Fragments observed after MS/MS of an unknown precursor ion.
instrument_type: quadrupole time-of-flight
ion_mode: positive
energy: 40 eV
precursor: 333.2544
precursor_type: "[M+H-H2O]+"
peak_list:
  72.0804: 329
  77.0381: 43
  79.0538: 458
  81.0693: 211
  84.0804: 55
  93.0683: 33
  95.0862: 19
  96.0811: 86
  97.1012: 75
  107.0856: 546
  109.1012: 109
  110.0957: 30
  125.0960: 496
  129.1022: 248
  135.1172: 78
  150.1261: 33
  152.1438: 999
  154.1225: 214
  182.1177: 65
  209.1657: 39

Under [M+H-H2O]+, neutral M equals 333.2544 + 17.0033 = 350.2577 Da.
We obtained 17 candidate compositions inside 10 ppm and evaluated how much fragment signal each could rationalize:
C20H34N2O3 +2.1 ppm, 97%
C14H35N6O2P +5.1 ppm, 95%
C13H31FN8O2 +6.5 ppm, 95%
C20H34N2O3 is favoured by the fragmentation data (+2.1 ppm; RDBE 5).
Product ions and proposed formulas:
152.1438 C10H18N+, loss of C10H15NO2
125.0960 C8H13O+, loss of C12H20N2O
107.0856 C8H11+, loss of C12H22N2O2
79.0538 C6H7+, loss of C14H26N2O2
72.0804 C4H10N+, loss of C16H23NO2
Fragment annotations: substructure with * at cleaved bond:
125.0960 *C(=O)CCC1CCCC1
79.0538 *CC1(*)CCCC1
Annotation: CC1(C)CN(C(=O)CNC(=O)CCC2CCCC2)CC2(CCCC2)O1, C20H34N2O3
